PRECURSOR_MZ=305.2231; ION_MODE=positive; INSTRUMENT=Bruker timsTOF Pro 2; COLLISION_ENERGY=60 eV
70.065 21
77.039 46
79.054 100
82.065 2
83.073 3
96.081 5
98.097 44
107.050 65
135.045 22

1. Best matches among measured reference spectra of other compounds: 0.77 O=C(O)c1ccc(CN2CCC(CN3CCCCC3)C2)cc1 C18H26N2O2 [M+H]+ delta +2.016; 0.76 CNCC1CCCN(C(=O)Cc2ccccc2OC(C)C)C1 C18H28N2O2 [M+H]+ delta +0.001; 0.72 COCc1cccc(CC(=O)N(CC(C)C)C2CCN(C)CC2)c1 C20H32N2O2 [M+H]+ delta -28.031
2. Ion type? [M+H]+
3. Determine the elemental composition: C18H28N2O2
4. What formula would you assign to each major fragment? 135.045 C8H7O2+, 107.050 C7H7O+, 98.097 C6H12N+, 79.054 C6H7+, 77.039 C6H5+
5. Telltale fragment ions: 77.039 = phenyl
6. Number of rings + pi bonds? 6
7. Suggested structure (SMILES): CC(C)Oc1ccccc1CC(=O)N(C)C1CCN(C)CC1
